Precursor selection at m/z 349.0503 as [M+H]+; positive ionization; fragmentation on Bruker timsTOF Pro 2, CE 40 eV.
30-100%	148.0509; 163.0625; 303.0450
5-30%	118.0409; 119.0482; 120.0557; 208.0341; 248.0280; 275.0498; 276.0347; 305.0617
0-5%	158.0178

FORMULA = C15H10ClFN4O3
FRAGMENTS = 303.0450 C14H9ClFN4O+; 148.0509 C7H6N3O+; 120.0557 C6H6N3+
NEUTRAL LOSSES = CH2O2 (formic acid (or H2O + CO)) to 303.0450
SMILES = O=C(NC(C(=O)O)c1ccc(Cl)c(F)c1)c1ccc2nncn2c1
